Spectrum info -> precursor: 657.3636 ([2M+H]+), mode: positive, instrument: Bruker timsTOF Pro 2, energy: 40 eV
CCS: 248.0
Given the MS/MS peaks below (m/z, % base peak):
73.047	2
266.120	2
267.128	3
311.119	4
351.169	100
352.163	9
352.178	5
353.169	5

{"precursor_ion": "C38H49N4O6+", "formula": "C19H24N2O3", "groups": "urea, benzene ring, furan", "smiles": "CC(c1ccco1)N(C)C(=O)NCC1CCOC1c1ccccc1", "name": "1-[1-(furan-2-yl)ethyl]-1-methyl-3-[(2-phenyloxolan-3-yl)methyl]urea"}
